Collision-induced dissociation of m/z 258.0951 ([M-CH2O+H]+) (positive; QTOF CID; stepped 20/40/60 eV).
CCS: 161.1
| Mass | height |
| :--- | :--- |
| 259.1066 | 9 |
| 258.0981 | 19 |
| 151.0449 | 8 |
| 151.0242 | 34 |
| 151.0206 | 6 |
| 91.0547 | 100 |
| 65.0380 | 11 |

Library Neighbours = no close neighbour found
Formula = C16H17NO2S
Fragments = 151.0449 C8H9NS+; 151.0206 C8H7OS+; 91.0547 C7H7+; 65.0380 C5H5+
Diagnostic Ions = 91.0547 = benzyl/tropylium
Smiles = COc1cccc(CNC(=O)c2cc3c(s2)CCC3)c1
